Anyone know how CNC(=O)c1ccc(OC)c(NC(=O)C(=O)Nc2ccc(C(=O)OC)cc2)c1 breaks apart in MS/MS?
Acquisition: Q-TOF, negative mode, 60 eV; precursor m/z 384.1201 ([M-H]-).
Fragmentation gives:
major (>30%): 91.043 [C6H5N-]	135.033 [C7H5NO2-]	164.060 [C8H8N2O2-]
moderate (5-30%): 107.038 [C6H5NO-]	150.056 [C8H8NO2-]
Ion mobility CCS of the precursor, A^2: 202.5
